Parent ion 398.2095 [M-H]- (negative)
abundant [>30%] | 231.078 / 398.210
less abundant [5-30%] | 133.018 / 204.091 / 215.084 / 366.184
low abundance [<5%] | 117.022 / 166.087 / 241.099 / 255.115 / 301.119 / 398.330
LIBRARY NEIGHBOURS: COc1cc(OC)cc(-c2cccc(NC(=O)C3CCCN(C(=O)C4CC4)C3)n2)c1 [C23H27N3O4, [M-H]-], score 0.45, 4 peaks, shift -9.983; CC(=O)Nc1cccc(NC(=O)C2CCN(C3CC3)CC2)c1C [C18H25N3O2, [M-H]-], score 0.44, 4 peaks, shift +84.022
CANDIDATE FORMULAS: C16H35Cl2N5O2 (0.0 ppm), C22H29N3O4 (+2.4 ppm), C23H30FN3S (+5.8 ppm), C19H39Cl2NOS (+9.6 ppm); 64 CHNOPSFCl formulas within 10 ppm
FORMULA: C22H29N3O4
PRECURSOR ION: C22H28N3O4-
NEUTRAL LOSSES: CH4O (methanol) to 366.184
SMILES: COc1ccc(C(=O)N2CCCC2)cc1NC(=O)C1CC(=O)N(C2CCCC2)C1
NAME: 1-cyclopentyl-N-[2-methoxy-5-(pyrrolidine-1-carbonyl)phenyl]-5-oxopyrrolidine-3-carboxamide
INSTRUMENT: Bruker timsTOF Pro 2
COLLISION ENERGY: 20/40/60 eV combined
CCS: 208.5
